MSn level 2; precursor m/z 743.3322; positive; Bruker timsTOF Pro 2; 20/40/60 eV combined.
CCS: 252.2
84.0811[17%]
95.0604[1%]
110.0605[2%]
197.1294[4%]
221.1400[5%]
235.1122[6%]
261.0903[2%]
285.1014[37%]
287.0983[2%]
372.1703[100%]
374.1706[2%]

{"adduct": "[2M+H]+", "formula": "C15H25N5O4S", "fragments": "372.1703 C15H26N5O4S+, 221.1400 C11H17N4O+, 84.0811 C5H10N+", "diagnostic_ions": "84.0811 = tetrahydropyridinium (piperidine type)", "smiles": "O=C(NCCc1cn[nH]c1)N1CCCC(S(=O)(=O)N2CCOCC2)C1"}
